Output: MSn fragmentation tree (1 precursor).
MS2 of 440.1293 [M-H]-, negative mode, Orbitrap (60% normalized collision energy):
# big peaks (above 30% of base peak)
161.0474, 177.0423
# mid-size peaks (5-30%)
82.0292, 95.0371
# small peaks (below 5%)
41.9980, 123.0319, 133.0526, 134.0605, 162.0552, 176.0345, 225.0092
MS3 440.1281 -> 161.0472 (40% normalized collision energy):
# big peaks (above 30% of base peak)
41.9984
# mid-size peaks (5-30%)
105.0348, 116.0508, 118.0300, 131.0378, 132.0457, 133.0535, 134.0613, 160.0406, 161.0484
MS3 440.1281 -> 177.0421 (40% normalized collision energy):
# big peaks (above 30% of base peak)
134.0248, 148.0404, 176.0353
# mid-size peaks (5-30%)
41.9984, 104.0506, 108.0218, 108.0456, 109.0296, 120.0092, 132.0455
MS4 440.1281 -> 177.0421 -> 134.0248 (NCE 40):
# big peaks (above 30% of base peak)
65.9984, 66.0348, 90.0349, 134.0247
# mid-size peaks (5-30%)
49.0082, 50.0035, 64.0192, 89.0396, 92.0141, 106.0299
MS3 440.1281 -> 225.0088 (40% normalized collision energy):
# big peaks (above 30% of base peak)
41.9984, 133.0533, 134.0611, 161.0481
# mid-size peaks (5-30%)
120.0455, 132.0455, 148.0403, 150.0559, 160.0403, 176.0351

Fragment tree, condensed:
C22H22N3O5S- -(C13H15N2O3S)-> C9H7NO2-
C22H22N3O5S- -(C13H15N2O)-> C9H7NO4S-
Based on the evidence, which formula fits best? C22H23N3O5S. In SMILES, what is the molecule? Cc1cc2c(cc1S(=O)(=O)N1CCCC1C(=O)N1CCc3ccccc31)OCC(=O)N2. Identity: 7-{[2-(2,3-DIHYDRO-1H-INDOLE-1-CARBONYL)PYRROLIDIN-1-YL]SULFONYL}-6-METHYL-3,4-DIHYDRO-2H-1,4-BENZOXAZIN-3-ONE.
